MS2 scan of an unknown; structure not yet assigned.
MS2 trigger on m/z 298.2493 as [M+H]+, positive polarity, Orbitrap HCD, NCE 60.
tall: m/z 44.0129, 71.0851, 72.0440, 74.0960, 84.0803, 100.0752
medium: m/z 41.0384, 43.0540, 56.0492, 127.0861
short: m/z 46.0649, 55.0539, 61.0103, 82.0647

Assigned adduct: [M+H]+. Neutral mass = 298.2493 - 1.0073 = 297.2420 Da.
Which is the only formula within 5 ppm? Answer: C16H31N3O2 (+1.3 ppm, RDBE 3).
Fragment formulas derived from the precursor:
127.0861 C6H11N2O+, loss of C10H21NO
100.0752 C5H10NO+, loss of C11H22N2O
84.0803 C5H10N+, loss of C11H22N2O2; tetrahydropyridinium (piperidine type)
74.0960 C4H12N+, loss of C12H20N2O2
72.0440 C3H6NO+, loss of C13H26N2O
71.0851 C5H11+, loss of C11H21N3O2
44.0129 CH2NO+, loss of C15H30N2O
43.0540 C3H7+, loss of C13H25N3O2
41.0384 C3H5+, loss of C13H27N3O2
Rough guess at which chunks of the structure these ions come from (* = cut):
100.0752 *C(=O)N(CC)CC
84.0803 *C1CCN(*)CC1
74.0960 *N(CC)CC
71.0851 *C(CC)CC
Candidate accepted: CCC(CC)C(=O)N1CCC(NC(=O)N(CC)CC)CC1, C16H31N3O2.
